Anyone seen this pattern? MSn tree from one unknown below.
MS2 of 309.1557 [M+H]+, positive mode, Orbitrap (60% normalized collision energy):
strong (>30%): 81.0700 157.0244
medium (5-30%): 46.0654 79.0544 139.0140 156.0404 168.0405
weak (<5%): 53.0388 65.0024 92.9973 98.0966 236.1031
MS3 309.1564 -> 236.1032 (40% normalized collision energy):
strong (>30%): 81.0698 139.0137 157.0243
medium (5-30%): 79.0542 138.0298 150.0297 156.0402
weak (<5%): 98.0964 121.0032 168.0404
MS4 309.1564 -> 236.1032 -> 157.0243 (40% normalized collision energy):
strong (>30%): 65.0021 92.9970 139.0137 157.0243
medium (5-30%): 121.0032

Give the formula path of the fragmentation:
C14H21N4O4+ -(C3H7NO)-> C11H14N3O3+
1. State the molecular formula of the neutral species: C14H20N4O4
2. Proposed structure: C(=O)(NCC1(C(=O)N(C)C)CCCC1)c1cc(C(=O)O)[nH]n1
